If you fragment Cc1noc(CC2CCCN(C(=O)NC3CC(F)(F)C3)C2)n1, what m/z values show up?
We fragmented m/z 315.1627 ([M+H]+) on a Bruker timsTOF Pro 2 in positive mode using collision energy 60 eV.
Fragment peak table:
79.055 / 1000 "C6H7+" | 81.070 / 857 "C6H9+" | 96.081 / 577 "C6H10N+" | 83.024 / 469 "C3H3N2O+" | 96.069 / 411 "C5H8N2+" | 80.051 / 397 | 109.077 / 366 | 77.039 / 360 "C6H5+" | 82.066 / 258 "C5H8N+" | 108.081 / 230 "C7H10N+" | 94.066 / 216 "C6H8N+" | 70.066 / 201 "C4H8N+"
